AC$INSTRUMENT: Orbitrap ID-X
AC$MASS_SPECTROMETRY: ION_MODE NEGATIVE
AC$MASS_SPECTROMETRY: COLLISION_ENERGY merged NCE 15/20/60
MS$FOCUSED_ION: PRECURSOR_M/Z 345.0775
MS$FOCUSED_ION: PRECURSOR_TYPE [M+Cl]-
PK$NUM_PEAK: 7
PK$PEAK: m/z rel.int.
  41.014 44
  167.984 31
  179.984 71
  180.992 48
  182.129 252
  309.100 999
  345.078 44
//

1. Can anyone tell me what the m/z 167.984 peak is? C3HF3N3S-
2. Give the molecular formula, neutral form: C11H17F3N4OS
3. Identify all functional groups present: tertiary amine; morpholine; trifluoromethyl
4. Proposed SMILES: CC1(C)CN(CCNc2nc(C(F)(F)F)ns2)CCO1
